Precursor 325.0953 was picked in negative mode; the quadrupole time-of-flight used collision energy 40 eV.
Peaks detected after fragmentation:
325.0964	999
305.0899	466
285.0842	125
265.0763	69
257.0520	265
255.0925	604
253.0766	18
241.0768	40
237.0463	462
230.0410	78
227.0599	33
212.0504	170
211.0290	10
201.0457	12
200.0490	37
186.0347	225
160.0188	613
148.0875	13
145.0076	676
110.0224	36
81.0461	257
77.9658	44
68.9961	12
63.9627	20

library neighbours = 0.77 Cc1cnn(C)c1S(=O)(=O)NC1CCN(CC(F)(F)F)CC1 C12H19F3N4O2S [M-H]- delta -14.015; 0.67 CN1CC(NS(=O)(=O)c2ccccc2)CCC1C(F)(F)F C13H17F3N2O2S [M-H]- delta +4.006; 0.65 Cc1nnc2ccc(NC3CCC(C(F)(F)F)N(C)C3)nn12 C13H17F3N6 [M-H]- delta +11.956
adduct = [M-H]-
formula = C11H17F3N4O2S
fragments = 305.0899 C11H15F2N4O2S-; 257.0520 C9H10FN4O2S-; 255.0925 C10H15N4O2S-; 212.0504 C8H10N3O2S-; 186.0347 C6H8N3O2S-; 160.0188 C4H6N3O2S-; 145.0076 C4H5N2O2S-; 81.0461 C4H5N2-
groups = tertiary amine, sulfonamide, piperidine, imidazole, trifluoromethyl
smiles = c1c(S(=O)(=O)NC2CCN(CC(F)(F)F)CC2)ncn1C
